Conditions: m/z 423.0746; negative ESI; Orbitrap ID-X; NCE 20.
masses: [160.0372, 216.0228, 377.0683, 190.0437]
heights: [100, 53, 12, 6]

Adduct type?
[M+HCOO]-
Suggest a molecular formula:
C17H13F3N4OS
Precursor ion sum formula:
C18H14F3N4O3S-
Assign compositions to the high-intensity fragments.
377.0683 C17H12F3N4OS-, 160.0372 C7H5F3N-
What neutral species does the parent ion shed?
CH2O2 (formic acid from the adduct) to 377.0683
Give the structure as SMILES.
O=C(NCc1nccnc1-c1ccsc1)Nc1ccc(C(F)(F)F)cc1
